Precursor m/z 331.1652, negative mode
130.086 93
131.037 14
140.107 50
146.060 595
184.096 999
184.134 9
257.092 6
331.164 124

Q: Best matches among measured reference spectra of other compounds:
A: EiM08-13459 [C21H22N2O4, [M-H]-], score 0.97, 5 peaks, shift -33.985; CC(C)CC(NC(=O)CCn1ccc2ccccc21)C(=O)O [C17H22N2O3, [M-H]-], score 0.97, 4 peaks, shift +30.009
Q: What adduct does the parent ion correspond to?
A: [M-H]-
Q: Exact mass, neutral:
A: 332.1736
Q: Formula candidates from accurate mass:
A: C13H25ClN6O2 (-0.8 ppm), C15H28ClF3O2 (-1.6 ppm), C18H24N2O4 (-3.4 ppm), C18H30ClFS (-4.8 ppm); 18 CHNOPSFCl formulas within 5 ppm
Q: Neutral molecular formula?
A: C18H24N2O4
Q: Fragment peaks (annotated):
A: 184.096 C9H14NO3-, 146.060 C9H8NO-, 140.107 C8H14NO-, 130.086 C6H12NO2-
Q: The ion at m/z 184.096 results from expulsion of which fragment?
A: C9H9NO
Q: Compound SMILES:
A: COc1cccc2ccn(CCC(=O)NC(CC(C)C)C(=O)O)c12
Q: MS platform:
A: Orbitrap ID-X
Q: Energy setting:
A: NCE 20
